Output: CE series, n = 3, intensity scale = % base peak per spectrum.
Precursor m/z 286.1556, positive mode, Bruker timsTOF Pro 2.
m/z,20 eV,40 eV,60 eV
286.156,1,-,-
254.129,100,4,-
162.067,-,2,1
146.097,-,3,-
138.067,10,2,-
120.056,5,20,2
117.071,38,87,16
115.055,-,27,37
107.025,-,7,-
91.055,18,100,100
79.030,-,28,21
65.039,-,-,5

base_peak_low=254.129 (C15H16N3O+); base_peak_high=91.055 (C7H7+)
{"adduct": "[M+H]+", "fragments": "254.129 C15H16N3O+, 138.067 C6H8N3O+, 120.056 C6H6N3+, 117.071 C9H9+, 115.055 C9H7+, 91.055 C7H7+, 79.030 C4H3N2+", "formula": "C16H19N3O2", "smiles": "COCC(Cc1ccccc1)N(C)C(=O)c1cnccn1", "name": "N-(1-methoxy-3-phenylpropan-2-yl)-N-methylpyrazine-2-carboxamide"}
